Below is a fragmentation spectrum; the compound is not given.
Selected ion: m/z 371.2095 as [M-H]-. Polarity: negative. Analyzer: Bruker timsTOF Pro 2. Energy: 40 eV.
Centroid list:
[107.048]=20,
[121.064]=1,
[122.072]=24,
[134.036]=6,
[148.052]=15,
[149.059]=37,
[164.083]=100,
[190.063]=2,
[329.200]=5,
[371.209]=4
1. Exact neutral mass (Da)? 372.2161
2. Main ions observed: 164.083 C8H10N3O-; 149.059 C9H9O2-; 122.072 C6H8N3-
3. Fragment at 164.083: C8H10N3O-
4. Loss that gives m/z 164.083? C12H17NO2
5. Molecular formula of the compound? C20H28N4O3
6. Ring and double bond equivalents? 9
7. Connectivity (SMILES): CC(=O)N(C)c1ccc(NC(=O)N2CC3(CCC3)C2C2CCOCC2)cn1
